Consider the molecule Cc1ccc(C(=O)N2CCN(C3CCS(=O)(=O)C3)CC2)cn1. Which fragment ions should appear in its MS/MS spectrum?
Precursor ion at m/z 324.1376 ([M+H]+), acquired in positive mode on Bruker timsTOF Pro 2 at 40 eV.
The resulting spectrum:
strong (>30%): 120.0449 122.0605
medium (5-30%): 92.0499 163.0870 189.1025 232.1444
weak (<5%): 94.0654 267.0805 324.1372
Ion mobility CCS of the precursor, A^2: 171.3
